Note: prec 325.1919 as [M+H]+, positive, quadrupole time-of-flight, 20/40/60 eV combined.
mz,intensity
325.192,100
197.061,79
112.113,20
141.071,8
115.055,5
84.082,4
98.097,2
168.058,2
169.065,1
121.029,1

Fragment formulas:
197.061 C13H9O2+; 141.071 C11H9+; 112.113 C7H14N+; 84.082 C5H10N+
Which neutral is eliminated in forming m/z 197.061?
C7H16N2
Elemental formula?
C20H24N2O2
SMILES:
CCN1CCCC1CNC(=O)c1ccccc1Oc1ccccc1
